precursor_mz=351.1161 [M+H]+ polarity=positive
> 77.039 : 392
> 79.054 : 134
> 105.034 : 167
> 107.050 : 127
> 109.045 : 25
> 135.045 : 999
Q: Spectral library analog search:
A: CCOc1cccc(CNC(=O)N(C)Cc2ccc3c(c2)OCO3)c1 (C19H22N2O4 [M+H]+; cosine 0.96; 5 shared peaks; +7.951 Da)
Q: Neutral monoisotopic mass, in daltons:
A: 350.1078
Q: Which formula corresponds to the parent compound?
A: C17H16F2N2O4
Q: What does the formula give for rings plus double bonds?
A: 10
Q: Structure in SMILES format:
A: N(Cc1ccccc1OC(F)F)C(=O)NCc1ccc2c(c1)OCO2
Q: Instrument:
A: Bruker timsTOF Pro 2
Q: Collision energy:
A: 60 eV
Q: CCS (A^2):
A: 174.5
